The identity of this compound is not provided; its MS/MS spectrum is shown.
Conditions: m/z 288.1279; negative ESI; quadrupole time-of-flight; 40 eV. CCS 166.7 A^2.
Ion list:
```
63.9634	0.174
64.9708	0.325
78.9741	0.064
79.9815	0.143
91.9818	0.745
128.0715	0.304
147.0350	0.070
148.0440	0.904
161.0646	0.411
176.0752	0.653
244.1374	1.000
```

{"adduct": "[M-H]-", "formula": "C13H23NO4S", "smiles": "CC1CN(S(=O)(=O)CC2CCCCC2)CC1C(=O)O"}
